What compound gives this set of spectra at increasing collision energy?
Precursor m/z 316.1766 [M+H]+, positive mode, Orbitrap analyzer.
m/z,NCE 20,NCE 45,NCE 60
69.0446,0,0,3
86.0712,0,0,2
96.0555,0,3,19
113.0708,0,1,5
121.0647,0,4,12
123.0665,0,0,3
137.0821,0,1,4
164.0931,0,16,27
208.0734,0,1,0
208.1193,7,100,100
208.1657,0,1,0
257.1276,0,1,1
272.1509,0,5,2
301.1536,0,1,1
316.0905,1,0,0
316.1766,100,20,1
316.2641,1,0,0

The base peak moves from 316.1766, C16H22N5O2+, at the lowest energy to 208.1193, C9H14N5O+, at the highest.
1. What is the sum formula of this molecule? C16H21N5O2
2. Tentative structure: C1COCCN1c1nc(N)c(Cc2ccc(OC)cc2)c(N)n1
